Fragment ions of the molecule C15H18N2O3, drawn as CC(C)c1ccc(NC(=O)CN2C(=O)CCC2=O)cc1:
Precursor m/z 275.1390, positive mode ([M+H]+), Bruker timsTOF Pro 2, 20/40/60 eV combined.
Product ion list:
{pico 84.0447 intens. 447 C4H6NO+; pico 94.0655 intens. 25 C6H8N+; pico 112.0401 intens. 999 C5H6NO2+; pico 136.1129 intens. 205 C9H14N+; pico 140.0352 intens. 260 C6H6NO3+; pico 257.1283 intens. 148 C15H17N2O2+; pico 275.1391 intens. 87 C15H19N2O3+}
